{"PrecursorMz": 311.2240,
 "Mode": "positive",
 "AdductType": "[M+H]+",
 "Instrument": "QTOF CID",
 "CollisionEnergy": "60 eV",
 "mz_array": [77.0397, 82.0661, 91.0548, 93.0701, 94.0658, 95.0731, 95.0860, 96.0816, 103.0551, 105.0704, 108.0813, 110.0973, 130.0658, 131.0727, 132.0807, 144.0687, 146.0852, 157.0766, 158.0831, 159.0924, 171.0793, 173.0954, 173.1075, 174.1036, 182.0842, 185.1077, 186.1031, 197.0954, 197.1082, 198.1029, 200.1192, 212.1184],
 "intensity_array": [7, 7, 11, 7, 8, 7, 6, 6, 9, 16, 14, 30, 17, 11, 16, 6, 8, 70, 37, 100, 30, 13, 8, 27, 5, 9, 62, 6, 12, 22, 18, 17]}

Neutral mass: 310.2157
Formula, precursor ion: C19H27N4+
Identify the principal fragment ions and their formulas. 186.1031 C11H12N3+, 159.0924 C10H11N2+, 158.0831 C10H10N2+, 157.0766 C10H9N2+, 110.0973 C7H12N+
Suggest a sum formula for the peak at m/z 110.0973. C7H12N+
Which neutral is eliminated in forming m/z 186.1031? C8H15N
Formula: C19H26N4
How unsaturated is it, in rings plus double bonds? 9
What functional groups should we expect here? tertiary amine, benzene ring, piperidine, pyrimidine
Can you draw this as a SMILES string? Cc1cc2ncnc(N3CCCC4CN(C)CCC43)c2cc1C
Annotated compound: 6,7-dimethyl-4-(6-methyl-decahydro-1,6-naphthyridin-1-yl)quinazoline
